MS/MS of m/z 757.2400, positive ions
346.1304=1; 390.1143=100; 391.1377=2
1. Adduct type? [2M+Na]+
2. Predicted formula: C21H21NO3S
3. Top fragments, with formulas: 390.1143 C21H21NNaO3S+
4. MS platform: Bruker timsTOF Pro 2
5. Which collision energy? 60 eV
6. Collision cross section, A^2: 257.6
